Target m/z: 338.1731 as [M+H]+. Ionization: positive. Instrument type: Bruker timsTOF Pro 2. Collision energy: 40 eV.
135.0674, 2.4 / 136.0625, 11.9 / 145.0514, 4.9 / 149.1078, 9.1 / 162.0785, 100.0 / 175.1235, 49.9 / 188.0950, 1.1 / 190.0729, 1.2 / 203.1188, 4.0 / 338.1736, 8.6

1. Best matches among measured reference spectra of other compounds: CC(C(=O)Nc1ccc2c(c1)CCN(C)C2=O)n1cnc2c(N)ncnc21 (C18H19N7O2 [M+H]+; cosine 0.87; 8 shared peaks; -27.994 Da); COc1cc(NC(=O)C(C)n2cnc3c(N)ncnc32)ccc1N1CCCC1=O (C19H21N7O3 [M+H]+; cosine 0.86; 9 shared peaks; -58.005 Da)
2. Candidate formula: C17H19N7O
3. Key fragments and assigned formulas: 203.1188 C12H15N2O+; 175.1235 C11H15N2+; 162.0785 C7H8N5+; 149.1078 C9H13N2+; 145.0514 C7H5N4+; 136.0625 C5H6N5+
4. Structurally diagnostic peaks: 136.0625 = protonated adenine
5. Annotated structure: n1cn(C(C)C(=O)Nc2cnc3c(c2)CCCC3)c2ncnc(N)c12
